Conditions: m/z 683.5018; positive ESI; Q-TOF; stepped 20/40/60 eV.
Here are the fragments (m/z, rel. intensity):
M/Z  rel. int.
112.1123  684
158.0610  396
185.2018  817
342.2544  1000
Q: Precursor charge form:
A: [2M+H]+
Q: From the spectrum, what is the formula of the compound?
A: C21H31N3O
Q: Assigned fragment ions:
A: 342.2544 C21H32N3O+, 185.2018 C11H25N2+, 158.0610 C10H8NO+, 112.1123 C7H14N+
Q: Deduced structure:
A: CC(C)CN(Cc1c[nH]c(=O)c2ccccc12)CC1CCN(C)CC1
